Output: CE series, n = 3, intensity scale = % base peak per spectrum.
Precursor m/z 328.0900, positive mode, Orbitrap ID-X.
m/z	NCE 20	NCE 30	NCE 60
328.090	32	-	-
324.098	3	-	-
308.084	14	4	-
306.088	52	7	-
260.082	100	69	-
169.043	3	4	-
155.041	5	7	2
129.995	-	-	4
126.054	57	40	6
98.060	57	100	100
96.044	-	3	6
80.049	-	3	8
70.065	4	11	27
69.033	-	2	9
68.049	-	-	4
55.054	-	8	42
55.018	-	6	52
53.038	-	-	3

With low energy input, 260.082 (C13H11FN3O2+) is the prominent product ion; with high energy input, 98.060 (C5H8NO+) is.
adduct: [M+H]+
formula: C14H12F3N3O3
smiles: O=C1CC(c2nc(-c3cc(OC(F)F)ccc3F)no2)CCN1
